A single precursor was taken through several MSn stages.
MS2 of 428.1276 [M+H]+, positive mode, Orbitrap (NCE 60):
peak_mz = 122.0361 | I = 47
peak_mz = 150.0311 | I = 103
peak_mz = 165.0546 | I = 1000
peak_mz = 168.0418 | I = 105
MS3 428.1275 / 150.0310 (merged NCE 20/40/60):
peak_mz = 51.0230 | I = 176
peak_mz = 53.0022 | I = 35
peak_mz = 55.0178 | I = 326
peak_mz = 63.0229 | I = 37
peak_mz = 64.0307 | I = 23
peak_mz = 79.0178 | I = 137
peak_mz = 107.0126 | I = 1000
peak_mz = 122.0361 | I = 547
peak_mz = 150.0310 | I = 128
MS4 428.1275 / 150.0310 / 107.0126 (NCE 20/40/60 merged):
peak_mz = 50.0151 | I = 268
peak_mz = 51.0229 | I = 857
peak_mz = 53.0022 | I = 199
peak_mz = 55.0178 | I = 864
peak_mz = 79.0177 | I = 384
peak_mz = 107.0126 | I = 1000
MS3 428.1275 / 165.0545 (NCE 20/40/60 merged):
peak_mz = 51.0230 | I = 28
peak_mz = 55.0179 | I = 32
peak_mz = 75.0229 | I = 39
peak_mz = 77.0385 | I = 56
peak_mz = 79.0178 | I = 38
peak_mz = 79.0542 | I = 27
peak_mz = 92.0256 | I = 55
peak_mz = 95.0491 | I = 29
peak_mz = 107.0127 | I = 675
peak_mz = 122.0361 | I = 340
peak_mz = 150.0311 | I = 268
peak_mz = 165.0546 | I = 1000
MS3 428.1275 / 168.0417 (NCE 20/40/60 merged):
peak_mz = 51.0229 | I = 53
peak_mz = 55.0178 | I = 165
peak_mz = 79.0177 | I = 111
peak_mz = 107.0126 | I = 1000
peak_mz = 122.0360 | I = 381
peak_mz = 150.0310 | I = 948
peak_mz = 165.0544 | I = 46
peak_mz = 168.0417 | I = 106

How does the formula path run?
C21H22N3O5S+, minus C13H16N3O2S gives C8H6O3+, minus C2H3O gives C6H3O2+
C21H22N3O5S+, minus C12H13N3O2S gives C9H9O3+
1. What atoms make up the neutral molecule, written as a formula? C21H21N3O5S
2. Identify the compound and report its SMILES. CCS(=O)(=O)c1ccc(-c2ccc(NC(=O)c3c(OC)cccc3OC)cc2)nn1
